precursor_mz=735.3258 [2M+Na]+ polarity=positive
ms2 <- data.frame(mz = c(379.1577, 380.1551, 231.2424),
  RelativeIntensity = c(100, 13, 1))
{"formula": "C19H24N4OS", "instrument": "Bruker timsTOF Pro 2", "collision_energy": "60 eV", "ccs": "265.5"}
